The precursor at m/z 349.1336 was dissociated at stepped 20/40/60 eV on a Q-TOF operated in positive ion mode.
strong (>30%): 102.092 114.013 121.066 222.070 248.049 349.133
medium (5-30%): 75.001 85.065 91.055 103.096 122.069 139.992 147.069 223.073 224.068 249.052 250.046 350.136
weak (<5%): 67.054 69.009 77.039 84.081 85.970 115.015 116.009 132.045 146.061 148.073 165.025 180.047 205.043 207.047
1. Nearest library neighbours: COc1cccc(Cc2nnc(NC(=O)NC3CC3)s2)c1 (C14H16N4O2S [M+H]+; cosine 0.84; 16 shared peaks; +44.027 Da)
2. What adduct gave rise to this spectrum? [M+H]+
3. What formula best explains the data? C16H20N4O3S
4. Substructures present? methoxy; urea; benzene ring
5. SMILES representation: COc1cccc(Cc2nnc(NC(=O)NCC3CCCO3)s2)c1
